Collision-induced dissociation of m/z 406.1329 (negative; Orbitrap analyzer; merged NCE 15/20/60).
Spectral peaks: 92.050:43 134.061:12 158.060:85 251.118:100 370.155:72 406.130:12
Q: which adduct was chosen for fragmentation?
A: [M+Cl]-
Q: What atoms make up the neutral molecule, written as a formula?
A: C23H21N3O2
Q: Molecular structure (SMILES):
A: CC1(CC(=O)Nc2ccccc2)Nc2ccccc2C(=O)N1c1ccccc1
